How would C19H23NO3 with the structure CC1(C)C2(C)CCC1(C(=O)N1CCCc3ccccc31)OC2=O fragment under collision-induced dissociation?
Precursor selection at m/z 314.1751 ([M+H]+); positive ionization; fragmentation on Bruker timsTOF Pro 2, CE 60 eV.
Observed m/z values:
142.0656; 218
132.0813; 297
132.0448; 999
117.0574; 310
115.0544; 304
104.0496; 191
91.0545; 136
77.0386; 162
